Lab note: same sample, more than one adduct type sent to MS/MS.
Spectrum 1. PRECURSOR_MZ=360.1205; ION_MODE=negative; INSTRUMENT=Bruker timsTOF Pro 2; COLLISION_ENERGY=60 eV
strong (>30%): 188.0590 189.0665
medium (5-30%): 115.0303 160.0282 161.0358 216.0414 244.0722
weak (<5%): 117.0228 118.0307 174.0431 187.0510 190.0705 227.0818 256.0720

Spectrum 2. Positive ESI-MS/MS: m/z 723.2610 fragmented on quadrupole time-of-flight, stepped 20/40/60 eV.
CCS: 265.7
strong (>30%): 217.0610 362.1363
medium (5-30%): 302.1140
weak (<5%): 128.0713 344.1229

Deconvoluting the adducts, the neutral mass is 361.1278 from 360.1205 as [M-H]-, 361.1269 from 723.2610 as [2M+H]+.
1. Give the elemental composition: C17H19N3O6
2. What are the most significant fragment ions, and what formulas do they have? from the [2M+H]+ precursor, 362.1363 C17H20N3O6+; 302.1140 C15H16N3O4+; 217.0610 C11H9N2O3+; 128.0713 C6H10NO2+
3. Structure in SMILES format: C(C)n1c(=O)[nH]c2cc(C(=O)N3CCOC(CC(=O)O)C3)ccc2c1=O
